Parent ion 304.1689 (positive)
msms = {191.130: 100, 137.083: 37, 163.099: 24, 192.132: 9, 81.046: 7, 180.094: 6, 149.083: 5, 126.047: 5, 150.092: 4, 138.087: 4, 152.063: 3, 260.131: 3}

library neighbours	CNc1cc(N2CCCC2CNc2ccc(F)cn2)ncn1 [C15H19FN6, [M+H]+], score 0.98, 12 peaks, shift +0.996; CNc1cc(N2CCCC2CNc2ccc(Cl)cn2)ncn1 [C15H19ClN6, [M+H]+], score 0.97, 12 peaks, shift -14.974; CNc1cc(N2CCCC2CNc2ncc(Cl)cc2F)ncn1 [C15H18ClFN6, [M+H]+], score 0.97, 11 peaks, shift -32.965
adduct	[M+H]+
formula	C14H18FN7
fragments	191.130 C10H15N4+; 180.094 C9H11FN3+; 163.099 C8H11N4+; 137.083 C6H9N4+; 81.046 C4H5N2+
rdbe	9
groups	pyrrolidine, pyrimidine, aryl fluoride
smiles	Fc1cc(NCC2CCCN2c2cc(NC)ncn2)ncn1
instrument	Bruker timsTOF Pro 2
collision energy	40 eV
ccs	168.8
